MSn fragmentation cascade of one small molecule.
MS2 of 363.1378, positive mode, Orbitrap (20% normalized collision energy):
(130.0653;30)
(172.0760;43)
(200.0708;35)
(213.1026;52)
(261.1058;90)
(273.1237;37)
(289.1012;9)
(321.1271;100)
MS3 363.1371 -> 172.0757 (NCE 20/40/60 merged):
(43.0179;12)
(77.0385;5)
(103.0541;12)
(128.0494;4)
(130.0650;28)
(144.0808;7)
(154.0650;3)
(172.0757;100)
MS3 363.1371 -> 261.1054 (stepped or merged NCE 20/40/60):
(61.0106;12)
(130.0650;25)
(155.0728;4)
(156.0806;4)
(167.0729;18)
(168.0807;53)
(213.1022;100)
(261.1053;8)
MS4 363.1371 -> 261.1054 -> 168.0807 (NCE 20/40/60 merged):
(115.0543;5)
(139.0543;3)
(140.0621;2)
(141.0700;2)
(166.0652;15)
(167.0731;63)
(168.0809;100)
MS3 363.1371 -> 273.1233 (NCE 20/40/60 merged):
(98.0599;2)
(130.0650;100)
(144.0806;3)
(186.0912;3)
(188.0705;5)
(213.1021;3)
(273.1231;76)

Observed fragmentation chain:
C18H23N2O4S+ -(C7H13NO3S)-> C11H10NO+
C18H23N2O4S+ -(C4H6O3)-> C14H17N2OS+
C18H23N2O4S+ -(C3H6OS)-> C15H17N2O3+
1. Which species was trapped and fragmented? [M+H]+
2. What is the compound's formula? C18H22N2O4S
3. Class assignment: Carboxylic acids and derivatives / Amino acids, peptides, and analogues
4. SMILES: C(CC(NC(=O)Cn1cc(C(C)=O)c2ccccc21)C(=O)OC)SC
